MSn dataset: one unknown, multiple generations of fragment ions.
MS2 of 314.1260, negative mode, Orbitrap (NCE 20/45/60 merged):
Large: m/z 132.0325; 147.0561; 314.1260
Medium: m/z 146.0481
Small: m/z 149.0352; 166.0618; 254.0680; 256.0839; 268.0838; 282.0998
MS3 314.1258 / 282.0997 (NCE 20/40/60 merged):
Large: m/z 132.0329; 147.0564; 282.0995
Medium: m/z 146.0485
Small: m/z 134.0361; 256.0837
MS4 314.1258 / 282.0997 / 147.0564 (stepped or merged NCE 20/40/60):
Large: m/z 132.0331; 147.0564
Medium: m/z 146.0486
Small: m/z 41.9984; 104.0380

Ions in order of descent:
C15H16N5O3-, minus CH4O gives C14H12N5O2-, minus C6H5N3O gives C8H7N2O-
Q: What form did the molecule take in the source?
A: [M-H]-
Q: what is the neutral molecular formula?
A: C15H17N5O3
Q: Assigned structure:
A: COCCn1ccc(NC(=O)c2ccc3c(c2)[nH]c(=O)n3C)n1
